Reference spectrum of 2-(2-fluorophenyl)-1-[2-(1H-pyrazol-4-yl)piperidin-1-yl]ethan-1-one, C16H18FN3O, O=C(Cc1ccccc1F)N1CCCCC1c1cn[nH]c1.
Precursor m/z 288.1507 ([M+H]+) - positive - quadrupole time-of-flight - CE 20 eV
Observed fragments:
152.1187   1.000 (C8H14N3+), 135.0921   0.698 (C8H11N2+), 84.0811   0.608 (C5H10N+), 220.1137   0.491 (C13H15FNO+), 288.1513   0.146 (C16H19FN3O+)
109.0452   0.080 (C7H6F+), 123.0921   0.037 (C7H11N2+), 81.0450   0.035 (C4H5N2+), 154.0674   0.024 (C8H9FNO+)
